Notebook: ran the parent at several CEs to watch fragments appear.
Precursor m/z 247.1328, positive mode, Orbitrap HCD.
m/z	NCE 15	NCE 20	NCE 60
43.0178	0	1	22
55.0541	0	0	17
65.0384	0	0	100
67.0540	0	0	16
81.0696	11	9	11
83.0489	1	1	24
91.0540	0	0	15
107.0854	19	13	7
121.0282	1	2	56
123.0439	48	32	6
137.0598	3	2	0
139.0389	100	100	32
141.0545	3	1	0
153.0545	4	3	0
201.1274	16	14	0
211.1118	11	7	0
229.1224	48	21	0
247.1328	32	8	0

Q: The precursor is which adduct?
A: [M+H]+
Q: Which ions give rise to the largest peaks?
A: 229.1224 C15H17O2+; 211.1118 C15H15O+; 201.1274 C14H17O+
Q: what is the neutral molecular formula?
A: C15H18O3
Q: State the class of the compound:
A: Sesquiterpenoids
Q: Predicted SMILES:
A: CC1=CCCC2(C)OC2C(=O)c2c(C)coc2C1
Q: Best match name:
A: Zederone
Q: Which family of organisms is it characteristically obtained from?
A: Zingiberaceae
